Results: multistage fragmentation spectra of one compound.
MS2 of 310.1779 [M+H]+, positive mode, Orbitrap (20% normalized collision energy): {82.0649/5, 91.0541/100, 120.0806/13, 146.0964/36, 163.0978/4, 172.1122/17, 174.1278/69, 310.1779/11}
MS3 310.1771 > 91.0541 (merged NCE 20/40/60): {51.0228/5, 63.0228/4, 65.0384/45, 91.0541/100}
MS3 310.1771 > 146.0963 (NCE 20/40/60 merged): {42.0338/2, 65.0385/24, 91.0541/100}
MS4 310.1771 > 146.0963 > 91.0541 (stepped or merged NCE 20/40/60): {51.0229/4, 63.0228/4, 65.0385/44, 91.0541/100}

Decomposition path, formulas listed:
C16H20N7+ -(C9H13N7)-> C7H7+
C16H20N7+ -(C6H8N6)-> C10H12N+ -(C3H5N)-> C7H7+
formula	C16H19N7
smiles	c1ccc(CN2CCC(Nc3ccc4nnnn4n3)CC2)cc1
